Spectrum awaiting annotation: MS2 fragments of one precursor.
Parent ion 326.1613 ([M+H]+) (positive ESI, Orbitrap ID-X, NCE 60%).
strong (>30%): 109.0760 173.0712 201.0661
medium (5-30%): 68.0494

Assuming [M+H]+, what neutral mass results? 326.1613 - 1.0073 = 325.1540 Da.
Entry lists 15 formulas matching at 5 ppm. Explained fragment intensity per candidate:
C9H21ClFN9O -0.4 ppm, 100%
C17H19N5O2 +0.5 ppm, 100%
C14H23ClF3N3 +2.3 ppm, 100%
Tied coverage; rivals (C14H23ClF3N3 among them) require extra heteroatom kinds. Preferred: C17H19N5O2, +0.5 ppm, RDBE 11.
The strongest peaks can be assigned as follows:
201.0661 C11H9N2O2+, loss of C6H11N3
173.0712 C10H9N2O+, loss of C7H11N3O
109.0760 C6H9N2+, loss of C11H11N3O2
68.0494 C4H6N+, loss of C13H14N4O2
Possible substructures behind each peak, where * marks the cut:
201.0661 *C(=O)CCc1nc(=O)c2ccccc2[nH]1
173.0712 *CCc1nc(=O)c2ccccc2[nH]1
109.0760 *Cc1c(C)n[nH]c1C
Confirmed: Cc1n[nH]c(C)c1CNC(=O)CCc1nc(=O)c2ccccc2[nH]1 (C17H19N5O2).
